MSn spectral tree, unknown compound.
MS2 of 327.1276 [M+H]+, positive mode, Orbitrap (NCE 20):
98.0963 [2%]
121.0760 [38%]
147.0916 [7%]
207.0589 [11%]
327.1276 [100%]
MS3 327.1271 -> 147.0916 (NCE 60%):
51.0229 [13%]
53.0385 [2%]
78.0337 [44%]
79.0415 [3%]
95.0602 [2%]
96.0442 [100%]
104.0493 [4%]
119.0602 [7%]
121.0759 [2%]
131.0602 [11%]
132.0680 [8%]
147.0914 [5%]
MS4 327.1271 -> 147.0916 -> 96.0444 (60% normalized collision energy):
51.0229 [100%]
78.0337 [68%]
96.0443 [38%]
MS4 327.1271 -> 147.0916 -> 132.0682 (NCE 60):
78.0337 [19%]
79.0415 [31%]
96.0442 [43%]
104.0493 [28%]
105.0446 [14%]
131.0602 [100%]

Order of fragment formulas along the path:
C17H19N4OS+ -(C8H8N2OS)-> C9H11N2+ -(CH3)-> C8H8N2+
Determine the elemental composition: C17H18N4OS. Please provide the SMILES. COc1ccc2sc(N3CCN(c4ccccn4)CC3)nc2c1.
